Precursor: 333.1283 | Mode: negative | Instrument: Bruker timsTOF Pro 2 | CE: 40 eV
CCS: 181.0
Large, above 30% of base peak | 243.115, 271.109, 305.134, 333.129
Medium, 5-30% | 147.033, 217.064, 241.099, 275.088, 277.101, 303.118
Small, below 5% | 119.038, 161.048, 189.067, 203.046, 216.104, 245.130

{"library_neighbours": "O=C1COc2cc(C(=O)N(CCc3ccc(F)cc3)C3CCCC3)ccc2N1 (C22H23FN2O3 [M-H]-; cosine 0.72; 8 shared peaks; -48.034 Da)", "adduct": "[M-H]-", "neutral_mass": "334.1351", "formula": "C17H22N2O3S", "fragments": "305.134 C16H21N2O2S-; 303.118 C16H19N2O2S-; 277.101 C14H17N2O2S-; 275.088 C14H15N2O2S-; 271.109 C15H15N2O3-; 243.115 C14H15N2O2-; 241.099 C14H13N2O2-; 147.033 C8H5NO2-", "smiles": "CCSC1CCCCN(C(=O)c2ccc3c(c2)OCC(=O)N3)C1"}
